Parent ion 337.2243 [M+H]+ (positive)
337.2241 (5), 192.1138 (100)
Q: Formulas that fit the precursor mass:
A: C10H28N10OS (+0.6 ppm), C17H28N4O3 (+2.6 ppm), C15H30F2N4S (+3.3 ppm), C17H28F4N2 (-5.5 ppm); 18 CHNOPSFCl formulas within 10 ppm
Q: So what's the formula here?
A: C17H28N4O3
Q: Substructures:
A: urea, morpholine, imidazole
Q: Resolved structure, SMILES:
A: C(OCC)C1CN(C(=O)NCC2CCCn3cc(C)nc32)CCO1
Q: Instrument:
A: Bruker timsTOF Pro 2
Q: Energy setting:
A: 20 eV
Q: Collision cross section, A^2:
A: 185.3
